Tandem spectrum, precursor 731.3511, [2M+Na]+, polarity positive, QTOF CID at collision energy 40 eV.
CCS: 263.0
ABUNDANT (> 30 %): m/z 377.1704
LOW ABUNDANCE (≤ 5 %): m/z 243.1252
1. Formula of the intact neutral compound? C18H22N6O2
2. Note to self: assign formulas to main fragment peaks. 377.1704 C18H22N6NaO2+
3. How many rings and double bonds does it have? 11
4. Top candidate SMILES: CC(C)c1nc(C2CCCCCN2C(=O)c2nccn3ccnc23)no1
